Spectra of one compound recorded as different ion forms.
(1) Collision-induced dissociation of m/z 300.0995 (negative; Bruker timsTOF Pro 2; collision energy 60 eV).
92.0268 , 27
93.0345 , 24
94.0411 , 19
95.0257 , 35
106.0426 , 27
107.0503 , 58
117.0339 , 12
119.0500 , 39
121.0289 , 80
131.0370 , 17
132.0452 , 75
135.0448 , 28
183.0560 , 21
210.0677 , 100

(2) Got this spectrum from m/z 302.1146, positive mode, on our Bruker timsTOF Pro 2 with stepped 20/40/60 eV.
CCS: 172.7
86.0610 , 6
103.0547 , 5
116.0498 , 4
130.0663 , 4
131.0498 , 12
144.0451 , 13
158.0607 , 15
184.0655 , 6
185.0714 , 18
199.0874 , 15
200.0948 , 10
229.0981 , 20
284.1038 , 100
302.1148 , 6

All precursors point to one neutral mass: 301.1068 from 300.0995 as [M-H]-, 301.1073 from 302.1146 as [M+H]+.
Question: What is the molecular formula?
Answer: C15H15N3O4
Question: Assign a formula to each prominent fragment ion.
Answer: from the [M+H]+ precursor, 284.1038 C15H14N3O3+; 158.0607 C10H8NO+; 144.0451 C9H6NO+; 131.0498 C9H7O+; 86.0610 C4H8NO+
Question: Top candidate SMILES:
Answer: O=C(O)c1cnc(N2CCOC(c3cccc(O)c3)C2)cn1
Question: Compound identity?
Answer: 5-[2-(3-hydroxyphenyl)morpholin-4-yl]pyrazine-2-carboxylic acid
